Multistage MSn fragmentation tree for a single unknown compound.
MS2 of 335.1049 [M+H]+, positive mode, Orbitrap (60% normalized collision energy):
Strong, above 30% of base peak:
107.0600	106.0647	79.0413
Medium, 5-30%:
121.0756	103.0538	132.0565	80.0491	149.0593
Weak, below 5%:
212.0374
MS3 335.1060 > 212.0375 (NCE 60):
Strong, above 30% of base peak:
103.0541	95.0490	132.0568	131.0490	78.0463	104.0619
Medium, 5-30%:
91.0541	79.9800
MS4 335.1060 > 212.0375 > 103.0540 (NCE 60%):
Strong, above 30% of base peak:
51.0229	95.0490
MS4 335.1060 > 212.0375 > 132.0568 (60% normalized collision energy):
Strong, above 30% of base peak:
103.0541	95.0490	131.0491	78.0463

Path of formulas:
C16H19N2O4S+ -(C7H9NO)-> C9H10NO3S+ -(CH3NO3S)-> C8H7+
C16H19N2O4S+ -(C7H9NO)-> C9H10NO3S+ -(H2NO2S)-> C9H8O+
FORMULA	C16H18N2O4S
SMILES	CCc1ccc(S(=O)(=O)NC(C)c2cccnc2)cc1C(=O)O
